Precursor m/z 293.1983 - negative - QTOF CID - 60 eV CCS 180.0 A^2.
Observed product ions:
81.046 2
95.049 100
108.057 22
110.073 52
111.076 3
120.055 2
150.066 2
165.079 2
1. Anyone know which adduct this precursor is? [M-H]-
2. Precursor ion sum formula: C15H25N4O2-
3. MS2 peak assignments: 110.073 C5H8N3-; 108.057 C5H6N3-; 95.049 C6H7O-
4. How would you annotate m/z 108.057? C5H6N3-
5. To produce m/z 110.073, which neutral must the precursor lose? C10H17NO2
6. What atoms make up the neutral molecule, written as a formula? C15H26N4O2
7. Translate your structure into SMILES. Cc1cc(NC(=O)CNC2CC(C)(C)OC2(C)C)n(C)n1
